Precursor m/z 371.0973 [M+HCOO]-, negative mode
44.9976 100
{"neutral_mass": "326.0991", "candidate_formulas": "C14H13F3N4O2 (+0.1 ppm), C15H17F2N2O2P (-1.5 ppm), C12H18N6OS2 (+2.3 ppm), C18H21Cl2F (-4.1 ppm), C19H18O3S (+4.4 ppm); 35 CHNOPSFCl formulas within 5 ppm", "formula": "C14H13F3N4O2", "smiles": "O=C(c1ccoc1)N1CCN(c2ccc(C(F)(F)F)nn2)CC1", "instrument": "Orbitrap ID-X", "collision_energy": "60% (normalized)"}
